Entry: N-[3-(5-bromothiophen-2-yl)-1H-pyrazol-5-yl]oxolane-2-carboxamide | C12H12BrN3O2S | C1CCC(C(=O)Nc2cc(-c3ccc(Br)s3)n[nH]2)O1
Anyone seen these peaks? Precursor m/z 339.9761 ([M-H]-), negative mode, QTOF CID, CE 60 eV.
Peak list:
strong (>30%): 78.9185
medium (5-30%): 90.0323 131.9907 132.9979 134.0062 162.0106
weak (<5%): 161.0050
CCS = 192.4
